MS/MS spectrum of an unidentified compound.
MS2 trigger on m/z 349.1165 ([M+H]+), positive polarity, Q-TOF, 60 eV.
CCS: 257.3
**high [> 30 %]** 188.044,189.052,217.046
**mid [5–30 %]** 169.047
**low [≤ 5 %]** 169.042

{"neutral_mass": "348.1086", "precursor_ion": "C18H16F3N2O2+", "fragments": "217.046 C13H7F2O+; 189.052 C12H7F2+", "formula": "C18H15F3N2O2", "rdbe": "11", "groups": "amide; benzene ring; pyrrolidine; aryl fluoride", "smiles": "NC(=O)C1CC(F)CN1C(=O)c1ccc(-c2ccc(F)cc2)cc1F"}
